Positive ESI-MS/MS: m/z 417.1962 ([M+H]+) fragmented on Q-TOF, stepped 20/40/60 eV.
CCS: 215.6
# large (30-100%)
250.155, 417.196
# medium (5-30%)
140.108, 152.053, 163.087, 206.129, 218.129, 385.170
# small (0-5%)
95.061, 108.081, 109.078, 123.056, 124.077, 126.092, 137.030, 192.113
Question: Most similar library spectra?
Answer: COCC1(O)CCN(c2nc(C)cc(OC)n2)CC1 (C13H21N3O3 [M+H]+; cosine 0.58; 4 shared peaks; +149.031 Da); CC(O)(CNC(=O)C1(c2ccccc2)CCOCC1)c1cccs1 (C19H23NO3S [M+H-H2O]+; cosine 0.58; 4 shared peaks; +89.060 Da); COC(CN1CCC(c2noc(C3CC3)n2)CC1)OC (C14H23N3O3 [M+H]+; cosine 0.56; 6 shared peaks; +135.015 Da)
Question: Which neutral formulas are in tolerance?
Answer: C21H28N4O3S (+1.7 ppm), C17H33FO8S (+2.2 ppm), C19H30F2N4S2 (+2.2 ppm), C11H26F2N10O3S (+2.7 ppm); 126 CHNOPSFCl formulas within 10 ppm
Question: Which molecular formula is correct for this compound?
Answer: C21H28N4O3S
Question: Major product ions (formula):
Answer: 250.155 C13H20N3O2+, 206.129 C11H16N3O+, 163.087 C9H11N2O+, 152.053 C8H10NS+, 140.108 C8H14NO+
Question: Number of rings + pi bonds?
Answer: 10
Question: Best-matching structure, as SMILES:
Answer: COC1(c2nc(C3CC3)no2)CCN(C(C)C(=O)Nc2cccc(SC)c2)CC1
